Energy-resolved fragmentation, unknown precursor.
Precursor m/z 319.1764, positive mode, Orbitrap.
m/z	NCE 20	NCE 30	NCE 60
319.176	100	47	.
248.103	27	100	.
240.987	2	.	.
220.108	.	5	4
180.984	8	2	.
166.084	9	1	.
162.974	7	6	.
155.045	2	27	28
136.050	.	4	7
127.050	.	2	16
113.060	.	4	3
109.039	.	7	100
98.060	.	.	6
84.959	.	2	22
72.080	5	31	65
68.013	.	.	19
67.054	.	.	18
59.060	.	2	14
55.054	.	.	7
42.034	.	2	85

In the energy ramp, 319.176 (C16H23N4O3+) starts as the base peak and 109.039 (C5H5N2O+) ends as it.
Q: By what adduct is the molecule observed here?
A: [M+H]+
Q: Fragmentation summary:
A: 248.103 C12H14N3O3+; 109.039 C5H5N2O+; 72.080 C4H10N+; 68.013 C3H2NO+; 67.054 C5H7+; 42.034 C2H4N+
Q: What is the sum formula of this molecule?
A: C16H22N4O3
Q: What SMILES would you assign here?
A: COc1cc(C(=O)N2CCCC(C(=O)N3CCCC3)C2)ncn1
